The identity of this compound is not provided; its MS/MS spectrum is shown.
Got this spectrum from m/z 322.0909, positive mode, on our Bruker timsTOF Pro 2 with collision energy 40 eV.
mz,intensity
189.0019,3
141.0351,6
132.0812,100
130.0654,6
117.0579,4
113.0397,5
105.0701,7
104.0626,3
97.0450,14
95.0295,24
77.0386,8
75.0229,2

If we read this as [M+H]+, the neutral should be 322.0909 - 1.0073 = 321.0836 Da.
Taking C16H16FNO3S from the 63 candidates at 10 ppm (+0.4 ppm error, RDBE 9).
Explaining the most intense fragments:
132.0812 C9H10N+, loss of C7H7FO3S
130.0654 C9H8N+, loss of C7H9FO3S
113.0397 C6H6FO+, loss of C10H11NO2S
105.0701 C8H9+, loss of C8H8FNO3S
97.0450 C6H6F+, loss of C10H11NO3S
95.0295 C6H4F+, loss of C10H13NO3S
77.0386 C6H5+, loss of C10H12FNO3S; phenyl
Substructure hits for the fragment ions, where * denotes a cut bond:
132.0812 *N1CCc2ccccc2C1
130.0654 *N1CCc2ccccc2C1
113.0397 *Oc1ccc(F)cc1*
97.0450 *c1ccc(F)cc1*
Structure: COc1ccc(F)cc1S(=O)(=O)N1CCc2ccccc2C1 (C16H16FNO3S).
